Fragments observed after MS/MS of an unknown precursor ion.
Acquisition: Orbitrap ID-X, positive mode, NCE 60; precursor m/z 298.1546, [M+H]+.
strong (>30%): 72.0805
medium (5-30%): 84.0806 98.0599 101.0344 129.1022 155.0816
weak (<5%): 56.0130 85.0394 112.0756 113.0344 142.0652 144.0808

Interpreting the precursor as [M+H]+ gives M = 298.1546 - 1.0073, i.e. 297.1473 Da.
Mass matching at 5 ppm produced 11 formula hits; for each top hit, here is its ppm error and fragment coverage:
C9H23N5O4S +0.8 ppm, 90%
C17H19N3O2 -1.4 ppm, 100%
C8H21FN7O2P -1.7 ppm, 100%
C9H21ClFN7O -2.3 ppm, 85%
C10H16FN9O +3.8 ppm, 87%
Fragment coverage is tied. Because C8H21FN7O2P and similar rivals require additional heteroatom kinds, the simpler C17H19N3O2 is chosen (-1.4 ppm; RDBE 10).
Observed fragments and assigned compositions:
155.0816 C7H11N2O2+, loss of C10H9N
144.0808 C10H10N+, loss of C7H10N2O2
129.1022 C6H13N2O+, loss of C11H7NO
112.0756 C6H10NO+, loss of C11H10N2O
101.0344 C3H5N2O2+, loss of C14H15N
98.0599 C5H8NO+, loss of C12H12N2O
84.0806 C5H10N+, loss of C12H10N2O2
72.0805 C4H10N+, loss of C13H10N2O2
Annotated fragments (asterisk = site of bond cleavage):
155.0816 *C(=O)NCC(=O)N1CCCC1
144.0808 *Nc1ccc2ccccc2c1
129.1022 *NCC(=O)N1CCCC1
112.0756 *CC(=O)N1CCCC1
ID: O=C(NCC(=O)N1CCCC1)Nc1ccc2ccccc2c1  FORMULA: C17H19N3O2
